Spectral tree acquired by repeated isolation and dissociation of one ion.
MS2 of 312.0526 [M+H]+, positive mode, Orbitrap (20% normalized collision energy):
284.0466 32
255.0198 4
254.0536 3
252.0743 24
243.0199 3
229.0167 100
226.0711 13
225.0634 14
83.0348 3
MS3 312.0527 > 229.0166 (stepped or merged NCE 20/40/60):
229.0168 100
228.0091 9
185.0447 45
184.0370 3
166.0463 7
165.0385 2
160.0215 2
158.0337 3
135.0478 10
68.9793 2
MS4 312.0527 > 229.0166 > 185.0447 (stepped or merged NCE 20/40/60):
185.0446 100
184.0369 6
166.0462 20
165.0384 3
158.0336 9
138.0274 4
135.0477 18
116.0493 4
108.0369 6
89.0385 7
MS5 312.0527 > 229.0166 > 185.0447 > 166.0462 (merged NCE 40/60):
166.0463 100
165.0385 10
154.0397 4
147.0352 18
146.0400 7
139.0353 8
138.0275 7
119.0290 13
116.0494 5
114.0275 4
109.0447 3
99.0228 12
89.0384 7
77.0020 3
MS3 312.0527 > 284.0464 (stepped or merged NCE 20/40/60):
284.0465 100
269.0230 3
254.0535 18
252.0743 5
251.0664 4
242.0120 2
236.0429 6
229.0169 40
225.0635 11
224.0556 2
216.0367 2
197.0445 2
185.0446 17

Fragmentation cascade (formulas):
C12H9F3N5S+ -(C2H3N4)-> C10H6F3NS+ -(CS)-> C9H6F3N+ -(F)-> C9H6F2N+
C12H9F3N5S+ -(N2)-> C12H9F3N3S+
FORMULA: C12H8F3N5S
SMILES: Cn1nnnc1Sc1ccnc2cc(C(F)(F)F)ccc12
